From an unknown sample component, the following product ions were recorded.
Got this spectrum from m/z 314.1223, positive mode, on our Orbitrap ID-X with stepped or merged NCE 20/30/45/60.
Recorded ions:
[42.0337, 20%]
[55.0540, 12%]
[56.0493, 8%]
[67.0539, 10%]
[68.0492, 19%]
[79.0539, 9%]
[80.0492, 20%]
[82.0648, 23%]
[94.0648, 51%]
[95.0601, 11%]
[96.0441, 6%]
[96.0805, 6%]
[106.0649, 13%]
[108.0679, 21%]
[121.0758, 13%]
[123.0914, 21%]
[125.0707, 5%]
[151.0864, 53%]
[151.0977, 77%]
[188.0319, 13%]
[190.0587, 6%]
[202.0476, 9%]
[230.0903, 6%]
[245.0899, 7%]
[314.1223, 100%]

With [M+H]+ as the ion type, we get M = 314.1223 - 1.0073 = 313.1150.
The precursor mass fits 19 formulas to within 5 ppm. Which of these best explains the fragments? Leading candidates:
C13H14F3N5O -0.1 ppm, 100%
C10H15F4N5O2 -3.7 ppm, 94%
C9H21FN5O2PS +4.0 ppm, 92%
C9H16N9O2P -4.6 ppm, 92%
C10H15N7O5 +5.0 ppm, 93%
Top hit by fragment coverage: C13H14F3N5O [-0.1 ppm, RDBE 8]
Product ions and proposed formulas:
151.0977 C7H11N4+, loss of C6H4F3NO
151.0864 C8H11N2O+, loss of C5H4F3N3
123.0914 C7H11N2+, loss of C6H4F3N3O
121.0758 C7H9N2+, loss of C6H6F3N3O
94.0648 C6H8N+, loss of C7H7F3N4O
82.0648 C5H8N+, loss of C8H7F3N4O
80.0492 C5H6N+, loss of C8H9F3N4O
68.0492 C4H6N+, loss of C9H9F3N4O
42.0337 C2H4N+, loss of C11H11F3N4O
These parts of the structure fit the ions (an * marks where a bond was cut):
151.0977 *C1CN(CCn2ccnn2)C1
151.0864 *c1cccc(OC2CN(*)C2)n1
82.0648 *CCN1CC(*)C1
68.0492 *CN1CC(*)C1
Confirmed: FC(F)(F)c1cccc(OC2CN(CCn3ccnn3)C2)n1 (C13H14F3N5O).
